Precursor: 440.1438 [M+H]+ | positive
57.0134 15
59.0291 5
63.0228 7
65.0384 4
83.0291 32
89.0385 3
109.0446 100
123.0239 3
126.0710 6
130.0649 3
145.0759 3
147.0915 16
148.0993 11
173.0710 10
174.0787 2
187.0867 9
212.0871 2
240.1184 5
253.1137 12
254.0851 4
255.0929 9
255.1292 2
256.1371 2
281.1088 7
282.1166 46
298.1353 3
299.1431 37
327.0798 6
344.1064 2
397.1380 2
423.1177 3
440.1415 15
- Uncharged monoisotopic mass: 439.1366
- Assigned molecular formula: C23H22FN3O3S
- Which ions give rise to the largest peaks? 253.1137 C16H14FN2+; 147.0915 C9H11N2+; 109.0446 C7H6F+
- Canonical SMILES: O=C(NCc1ccc(F)cc1)Nc1ccc2c(c1)N(S(=O)(=O)c1ccccc1)CCC2
- Instrument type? Orbitrap ID-X, MSn scans merged into one pseudo-MS2
- Collision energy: NCE 20/30/40/60 merged
